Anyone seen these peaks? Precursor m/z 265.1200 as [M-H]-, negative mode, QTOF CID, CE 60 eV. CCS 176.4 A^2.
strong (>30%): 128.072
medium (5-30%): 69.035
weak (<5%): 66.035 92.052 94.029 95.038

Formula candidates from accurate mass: C13H18N2O4 (+2.3 ppm), C11H20F2N2OS (+3.1 ppm), C16H17F3 (-3.6 ppm), C11H23O5P (-3.9 ppm), C14H19FN2S (+7.4 ppm); 17 CHNOPSFCl formulas within 10 ppm
Which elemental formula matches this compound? C13H18N2O4
Rings/DBs: 6
Tentative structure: Cc1noc(C)c1CC(=O)N1CCC(C)(C(=O)O)C1
